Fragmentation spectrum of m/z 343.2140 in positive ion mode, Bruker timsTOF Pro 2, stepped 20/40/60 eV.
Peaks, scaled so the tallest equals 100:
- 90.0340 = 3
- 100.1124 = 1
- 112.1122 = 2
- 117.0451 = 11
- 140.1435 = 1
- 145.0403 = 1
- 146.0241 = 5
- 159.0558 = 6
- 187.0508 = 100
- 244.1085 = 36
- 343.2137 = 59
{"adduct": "[M+H]+", "formula": "C19H26N4O2", "smiles": "Cc1nc(-c2ccc(C(=O)NCCCN3CCCC(C)C3)cc2)no1"}
